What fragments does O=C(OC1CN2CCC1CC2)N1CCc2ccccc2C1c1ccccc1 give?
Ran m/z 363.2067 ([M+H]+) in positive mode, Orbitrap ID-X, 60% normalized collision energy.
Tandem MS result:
abundant (> 30 %): 82.0647 [C5H8N+] / 115.0538 [C9H7+] / 110.0960 [C7H12N+] / 193.1008 [C15H13+] / 105.0331 / 178.0774 [C14H10+] / 81.0695 [C6H9+]
less abundant (5–30 %): 91.0538 [C7H7+] / 42.0336 [C2H4N+] / 56.0492 [C3H6N+] / 55.0540 [C4H7+] / 79.0538 [C6H7+] / 130.0648 [C9H8N+] / 158.0596 [C10H8NO+] / 68.0491 [C4H6N+] / 95.0487 [C6H7O+] / 165.0696 [C13H9+]
low abundance (≤ 5 %): 69.0569 [C4H7N+] / 128.1065 [C7H14NO+] / 191.0852 [C15H11+]
